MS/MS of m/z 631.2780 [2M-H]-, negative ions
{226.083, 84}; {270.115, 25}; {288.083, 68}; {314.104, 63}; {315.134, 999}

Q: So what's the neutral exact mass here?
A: 316.1423
Q: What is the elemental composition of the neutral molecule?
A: C17H20N2O4
Q: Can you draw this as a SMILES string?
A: COc1ccc2[nH]cc(CC(=O)N3CCCCC3C(=O)O)c2c1
Q: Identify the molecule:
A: (2R)-1-[2-(5-methoxy-1H-indol-3-yl)acetyl]piperidine-2-carboxylic acid
Q: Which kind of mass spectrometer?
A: Bruker timsTOF Pro 2
Q: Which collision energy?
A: 20 eV
Q: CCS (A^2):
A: 244.1
